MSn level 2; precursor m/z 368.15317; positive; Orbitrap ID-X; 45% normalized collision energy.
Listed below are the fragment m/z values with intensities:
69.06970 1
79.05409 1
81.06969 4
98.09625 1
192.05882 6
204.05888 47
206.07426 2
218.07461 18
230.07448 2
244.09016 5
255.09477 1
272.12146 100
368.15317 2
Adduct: [M+H]+. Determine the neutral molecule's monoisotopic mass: 367.1467. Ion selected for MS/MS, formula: C19H22N5OS+. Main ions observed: 272.12146 C15H18N3S+; 218.07461 C11H12N3S+; 204.05888 C10H10N3S+. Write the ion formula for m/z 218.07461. C11H12N3S+. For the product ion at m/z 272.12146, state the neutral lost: C4H4N2O. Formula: C19H21N5OS. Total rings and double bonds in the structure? 12. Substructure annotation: piperidine, thiophene, pyrimidine. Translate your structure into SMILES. c1cnc(OCC2CCN(c3ncnc4sc5c(c34)CCC5)CC2)cn1.
